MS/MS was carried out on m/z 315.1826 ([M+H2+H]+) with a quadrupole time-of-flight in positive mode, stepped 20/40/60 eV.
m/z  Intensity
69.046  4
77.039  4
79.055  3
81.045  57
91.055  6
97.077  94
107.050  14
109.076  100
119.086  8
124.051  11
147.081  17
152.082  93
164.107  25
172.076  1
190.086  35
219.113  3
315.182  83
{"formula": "C17H20N4O2", "groups": "amide; benzene ring; furan", "smiles": "Cc1c(CNC(=O)c2cn(C(C)(C)C)nn2)oc2ccccc12"}
